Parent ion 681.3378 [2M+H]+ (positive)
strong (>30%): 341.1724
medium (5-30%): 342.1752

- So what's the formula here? C17H20N6O2
- Instrument: Bruker timsTOF Pro 2
- CE: 20 eV
- CCS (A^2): 249.6
